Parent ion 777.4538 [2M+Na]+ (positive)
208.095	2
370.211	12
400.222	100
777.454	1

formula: C20H31N3O4
fragments: 400.222 C20H31N3NaO4+, 370.211 C19H29N3NaO3+
smiles: C(OCCC(=O)N1CCc2c(ncn2CC)C12CCOCC2)C1CCCO1
instrument: Bruker timsTOF Pro 2
collision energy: 20/40/60 eV combined
ccs: 269.5
